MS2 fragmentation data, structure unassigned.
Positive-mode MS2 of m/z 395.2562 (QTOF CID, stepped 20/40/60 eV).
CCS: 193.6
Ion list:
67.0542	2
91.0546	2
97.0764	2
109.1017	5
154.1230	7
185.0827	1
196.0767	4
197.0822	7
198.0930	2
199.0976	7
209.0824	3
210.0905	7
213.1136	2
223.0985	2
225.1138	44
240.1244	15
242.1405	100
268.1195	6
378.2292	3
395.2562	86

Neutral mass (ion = [M+H]+): 395.2562 - 1.0073 = 394.2489 Da.
10 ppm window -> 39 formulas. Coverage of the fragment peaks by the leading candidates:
C22H30N6O +2.1 ppm, 100%
C18H35FN2O6 +2.6 ppm, 93%
C21H34N2O5 +5.5 ppm, 94%
C19H36F2N2O2S +6.0 ppm, 93%
C22H35FN2OS +8.9 ppm, 92%
C22H30N6O explains the most fragment signal, so it is taken as the formula (+2.1 ppm, 11 rings plus double bonds).
My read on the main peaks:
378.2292 C22H28N5O+, loss of ammonia (H3N)
268.1195 C14H14N5O+, loss of C8H17N
242.1405 C13H16N5+, loss of C9H15NO
240.1244 C13H14N5+, loss of C9H17NO
225.1138 C13H13N4+, loss of C9H18N2O
199.0976 C11H11N4+, loss of C11H20N2O
197.0822 C11H9N4+, loss of C11H22N2O
154.1230 C9H16NO+, loss of C13H15N5
109.1017 C8H13+, loss of C14H18N6O
Fragment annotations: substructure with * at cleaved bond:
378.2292 *C1CCCCCCC1C(=O)N1CCC(c2nccc(-c3cncnc3)n2)CC1
268.1195 *C(=O)N1CCC(c2nccc(-c3cncnc3)n2)CC1
242.1405 *N1CCC(c2nccc(-c3cncnc3)n2)CC1
240.1244 *N1CCC(c2nccc(-c3cncnc3)n2)CC1
Answer: C22H30N6O, C1CCCCC(N)C(C(=O)N2CCC(c3nccc(-c4cncnc4)n3)CC2)C1
